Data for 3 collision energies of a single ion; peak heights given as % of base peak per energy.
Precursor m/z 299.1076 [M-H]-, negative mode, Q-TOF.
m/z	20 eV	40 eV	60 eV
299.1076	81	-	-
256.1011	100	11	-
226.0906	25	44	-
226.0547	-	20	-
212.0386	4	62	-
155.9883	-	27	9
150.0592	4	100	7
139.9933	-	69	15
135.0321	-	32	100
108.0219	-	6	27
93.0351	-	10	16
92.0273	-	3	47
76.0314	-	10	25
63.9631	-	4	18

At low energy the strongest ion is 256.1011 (C12H18NO3S-), but at high energy 135.0321 (C7H5NO2-) outgrows it.
{"fragments": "256.1011 C12H18NO3S-; 226.0906 C11H16NO2S-; 226.0547 C10H12NO3S-; 150.0592 C5H12NO2S-; 139.9933 C6H4O2S-; 135.0321 C7H5NO2-; 76.0314 C6H4-; 63.9631 O2S-", "formula": "C13H20N2O4S", "smiles": "CCC(C)(C)NS(=O)(=O)c1ccc(OC)c(C(N)=O)c1"}
